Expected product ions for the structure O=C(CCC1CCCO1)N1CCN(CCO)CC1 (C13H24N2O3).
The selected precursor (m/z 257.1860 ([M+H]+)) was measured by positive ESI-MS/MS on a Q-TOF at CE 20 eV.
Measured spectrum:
strong (>30%): 127.0759 [C7H11O2+] 131.1183 [C6H15N2O+] 257.1863 [C13H25N2O3+]
medium (5-30%): 85.0289 [C4H5O2+] 113.1075 [C6H13N2+]
weak (<5%): 214.1443 [C11H20NO3+] 239.1755 [C13H23N2O2+]
